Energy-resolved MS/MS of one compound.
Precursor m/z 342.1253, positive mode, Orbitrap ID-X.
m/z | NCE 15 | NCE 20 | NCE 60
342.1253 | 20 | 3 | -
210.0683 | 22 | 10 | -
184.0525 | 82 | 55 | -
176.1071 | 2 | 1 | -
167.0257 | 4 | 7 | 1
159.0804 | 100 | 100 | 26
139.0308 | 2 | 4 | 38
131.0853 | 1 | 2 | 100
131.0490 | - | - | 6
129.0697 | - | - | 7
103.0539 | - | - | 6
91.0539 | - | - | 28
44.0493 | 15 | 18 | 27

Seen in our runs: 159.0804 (C11H11O+) tops the low-energy scan, 131.0853 (C10H11+) tops the high-energy scan.
- Precursor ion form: [M+H]+
- Main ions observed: 210.0683 C11H13ClNO+; 184.0525 C9H11ClNO+; 159.0804 C11H11O+; 139.0308 C8H8Cl+; 131.0853 C10H11+; 91.0539 C7H7+; 44.0493 C2H6N+
- Anyone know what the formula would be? C20H20ClNO2
- Can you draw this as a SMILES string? CC(Cc1cc2ccccc2o1)NC(=O)CCc1cccc(Cl)c1
